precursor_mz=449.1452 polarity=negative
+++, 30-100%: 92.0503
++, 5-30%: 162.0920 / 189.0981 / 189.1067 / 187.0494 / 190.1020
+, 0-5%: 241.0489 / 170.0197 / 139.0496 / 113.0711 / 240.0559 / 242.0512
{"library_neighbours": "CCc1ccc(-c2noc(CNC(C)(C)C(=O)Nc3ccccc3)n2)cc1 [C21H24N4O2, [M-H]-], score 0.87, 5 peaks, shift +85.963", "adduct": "[M+HCOO]-", "neutral_mass": "404.1460", "formula": "C20H19F3N4O2", "precursor_ion": "C21H20F3N4O4-", "fragments": "187.0494 C8H6F3N2-; 162.0920 C10H12NO-; 92.0503 C6H6N-", "smiles": "FC(F)(F)c1cccc(-c2noc(CNC(C)(C)C(=O)Nc3ccccc3)n2)c1", "instrument": "Bruker timsTOF Pro 2", "collision_energy": "40 eV", "ccs": "209.6"}
